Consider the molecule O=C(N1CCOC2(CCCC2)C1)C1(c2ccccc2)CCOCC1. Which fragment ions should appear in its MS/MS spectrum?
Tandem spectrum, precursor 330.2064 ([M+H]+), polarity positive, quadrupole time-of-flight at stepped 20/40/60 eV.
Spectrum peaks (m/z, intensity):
91.055(0.54) = C7H7+
103.055(0.22) = C8H7+
105.071(0.25) = C8H9+
117.071(0.24) = C9H9+
131.086(0.45) = C10H11+
143.086(0.23) = C11H11+
161.097(0.83) = C11H13O+
330.207(1.00) = C20H28NO3+
